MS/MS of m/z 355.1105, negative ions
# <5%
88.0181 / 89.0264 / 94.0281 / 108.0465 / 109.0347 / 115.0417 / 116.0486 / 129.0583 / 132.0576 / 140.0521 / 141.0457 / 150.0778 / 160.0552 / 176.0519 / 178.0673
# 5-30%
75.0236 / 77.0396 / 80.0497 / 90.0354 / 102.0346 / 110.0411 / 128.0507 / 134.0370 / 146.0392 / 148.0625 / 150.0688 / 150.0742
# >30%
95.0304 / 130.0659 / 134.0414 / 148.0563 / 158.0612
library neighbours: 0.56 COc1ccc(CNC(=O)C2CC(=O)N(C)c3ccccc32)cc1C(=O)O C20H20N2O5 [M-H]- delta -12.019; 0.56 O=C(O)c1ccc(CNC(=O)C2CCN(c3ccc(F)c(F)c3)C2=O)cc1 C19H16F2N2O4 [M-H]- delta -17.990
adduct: [M-H]-
neutral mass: 356.1172
formula: C19H17FN2O4
smiles: O=C(O)c1ccc(CNC(=O)c2cc(N3CCCC3=O)ccc2F)cc1
instrument: Bruker timsTOF Pro 2
collision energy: 60 eV
ccs: 177.9
